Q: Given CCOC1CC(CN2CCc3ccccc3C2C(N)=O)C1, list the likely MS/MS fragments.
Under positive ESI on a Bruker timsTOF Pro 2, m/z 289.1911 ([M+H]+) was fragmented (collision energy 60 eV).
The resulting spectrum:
[77.039, 3.0], [79.055, 3.4], [89.039, 2.2], [90.046, 2.6], [91.054, 2.6], [103.055, 6.4], [105.071, 42.2], [115.055, 18.4], [117.059, 50.7], [130.066, 16.1], [132.082, 100.0], [158.097, 2.8], [170.097, 3.2], [172.112, 10.4], [182.097, 4.3], [198.129, 2.1]
